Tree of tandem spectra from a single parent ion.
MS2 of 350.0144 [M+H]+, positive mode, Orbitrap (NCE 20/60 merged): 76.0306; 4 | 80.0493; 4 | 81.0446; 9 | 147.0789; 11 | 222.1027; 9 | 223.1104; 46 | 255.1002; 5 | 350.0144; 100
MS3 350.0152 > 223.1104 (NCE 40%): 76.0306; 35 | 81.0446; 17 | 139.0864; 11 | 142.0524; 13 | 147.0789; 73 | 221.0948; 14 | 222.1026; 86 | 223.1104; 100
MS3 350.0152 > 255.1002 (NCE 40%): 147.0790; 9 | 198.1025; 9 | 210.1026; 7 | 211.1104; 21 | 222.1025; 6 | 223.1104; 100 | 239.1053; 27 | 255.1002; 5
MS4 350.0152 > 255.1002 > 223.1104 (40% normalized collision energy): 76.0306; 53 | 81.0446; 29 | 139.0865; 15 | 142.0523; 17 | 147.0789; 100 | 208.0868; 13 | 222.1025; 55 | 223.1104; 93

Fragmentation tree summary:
C14H13IN3+ -(I)-> C14H13N3+
Formula: C14H12IN3
Smiles: Cc1cc(C)n2nc(-c3ccc(I)cc3)cc2n1
